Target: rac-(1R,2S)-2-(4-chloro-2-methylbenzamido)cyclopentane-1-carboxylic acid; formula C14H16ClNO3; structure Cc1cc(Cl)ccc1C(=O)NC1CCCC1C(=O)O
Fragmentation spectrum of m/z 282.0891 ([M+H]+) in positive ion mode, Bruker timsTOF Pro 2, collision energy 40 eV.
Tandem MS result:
153.011:999 125.016:704 95.050:52 89.039:46 99.000:24
Collision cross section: 163.7
